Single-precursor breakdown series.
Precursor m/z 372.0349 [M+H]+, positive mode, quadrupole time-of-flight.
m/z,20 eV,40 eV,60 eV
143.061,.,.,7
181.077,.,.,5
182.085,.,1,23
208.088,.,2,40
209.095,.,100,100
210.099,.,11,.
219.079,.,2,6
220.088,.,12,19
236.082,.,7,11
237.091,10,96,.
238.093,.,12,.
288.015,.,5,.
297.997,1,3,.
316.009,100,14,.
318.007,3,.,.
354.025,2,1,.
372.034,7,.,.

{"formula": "C17H14BrN3O2", "smiles": "CCC(=O)Nc1cc(Br)ccc1-c1nc2ccccc2nc1O"}
